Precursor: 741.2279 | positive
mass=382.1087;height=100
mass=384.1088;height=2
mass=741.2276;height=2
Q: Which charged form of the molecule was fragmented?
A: [2M+Na]+
Q: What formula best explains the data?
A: C19H21NO4S
Q: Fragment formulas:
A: 382.1087 C19H21NNaO4S+
Q: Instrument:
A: Bruker timsTOF Pro 2
Q: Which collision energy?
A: 20 eV
Q: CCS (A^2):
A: 250.2
